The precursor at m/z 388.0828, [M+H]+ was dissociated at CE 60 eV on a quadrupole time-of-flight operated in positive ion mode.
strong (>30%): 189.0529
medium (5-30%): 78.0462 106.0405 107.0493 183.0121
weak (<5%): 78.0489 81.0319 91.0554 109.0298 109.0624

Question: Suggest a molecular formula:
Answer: C17H16F3NO4S
Question: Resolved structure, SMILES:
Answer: CS(=O)(=O)c1ccccc1C(=O)NCc1ccc(OCC(F)(F)F)cc1
Question: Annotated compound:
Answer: 2-methanesulfonyl-N-{[4-(2,2,2-trifluoroethoxy)phenyl]methyl}benzamide
